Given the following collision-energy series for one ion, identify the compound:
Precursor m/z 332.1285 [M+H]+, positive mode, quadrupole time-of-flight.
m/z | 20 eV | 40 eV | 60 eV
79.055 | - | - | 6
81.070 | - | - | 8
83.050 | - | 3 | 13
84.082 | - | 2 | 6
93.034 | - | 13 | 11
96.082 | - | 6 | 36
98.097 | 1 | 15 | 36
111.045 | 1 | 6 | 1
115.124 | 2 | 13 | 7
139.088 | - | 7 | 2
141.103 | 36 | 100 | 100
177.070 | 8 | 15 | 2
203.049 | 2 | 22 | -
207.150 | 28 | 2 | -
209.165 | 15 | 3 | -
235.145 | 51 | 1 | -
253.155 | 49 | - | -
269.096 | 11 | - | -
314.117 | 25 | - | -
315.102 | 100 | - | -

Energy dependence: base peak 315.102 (C13H19N2O5S+) at low CE -> 141.103 (C7H13N2O+) at high CE.
{"fragments": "315.102 C13H19N2O5S+, 314.117 C13H20N3O4S+, 269.096 C12H17N2O3S+, 253.155 C13H21N2O3+, 235.145 C13H19N2O2+, 209.165 C12H21N2O+, 207.150 C12H19N2O+, 203.049 C7H11N2O3S+", "formula": "C13H21N3O5S", "smiles": "N1(C(=O)C2(C(=O)O)CC=CC2)CCCC(CNS(N)(=O)=O)C1"}
